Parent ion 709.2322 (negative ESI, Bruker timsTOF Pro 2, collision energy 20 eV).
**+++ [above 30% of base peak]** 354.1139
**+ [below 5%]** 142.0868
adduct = [2M-H]-
neutral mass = 355.1202
formula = C15H21N3O5S
fragments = 142.0868 C7H12NO2-
smiles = CC1CCN(C(=O)NCc2ncccc2S(C)(=O)=O)CC1C(=O)O
name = 1-{[(3-methanesulfonylpyridin-2-yl)methyl]carbamoyl}-4-methylpiperidine-3-carboxylic acid
